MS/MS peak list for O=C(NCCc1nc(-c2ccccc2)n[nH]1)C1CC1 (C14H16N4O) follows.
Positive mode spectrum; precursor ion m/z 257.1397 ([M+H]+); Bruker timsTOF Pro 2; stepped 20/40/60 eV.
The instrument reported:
INTENSE [above 30% of base peak]: m/z 172.0878 [C10H10N3+], 189.1144 [C10H13N4+], 257.1401 [C14H17N4O+]
MODERATE [5-30%]: m/z 104.0501, 160.0876 [C9H10N3+], 239.1298 [C14H15N4+]
CCS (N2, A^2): 159.1
